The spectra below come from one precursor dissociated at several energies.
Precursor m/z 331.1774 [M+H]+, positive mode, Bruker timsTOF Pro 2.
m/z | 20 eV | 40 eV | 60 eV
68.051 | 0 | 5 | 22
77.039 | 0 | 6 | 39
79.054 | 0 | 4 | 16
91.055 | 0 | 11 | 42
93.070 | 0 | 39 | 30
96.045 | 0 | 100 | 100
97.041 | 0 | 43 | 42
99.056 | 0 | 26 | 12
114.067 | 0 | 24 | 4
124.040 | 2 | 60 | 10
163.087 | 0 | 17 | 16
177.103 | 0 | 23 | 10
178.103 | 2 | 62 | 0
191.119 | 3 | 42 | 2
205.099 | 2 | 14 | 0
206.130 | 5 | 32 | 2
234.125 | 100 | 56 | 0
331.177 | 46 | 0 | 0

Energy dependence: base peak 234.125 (C12H16N3O2+) at low CE -> 96.045 (C5H6NO+) at high CE.
{"fragments": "234.125 C12H16N3O2+; 206.130 C11H16N3O+; 205.099 C11H13N2O2+; 191.119 C11H15N2O+; 177.103 C10H13N2O+; 163.087 C9H11N2O+; 124.040 C6H6NO2+; 99.056 C4H7N2O+", "formula": "C17H22N4O3", "smiles": "CCc1nnc(C23CCCC2CN(C(=O)c2oc(C)nc2C)C3)o1"}
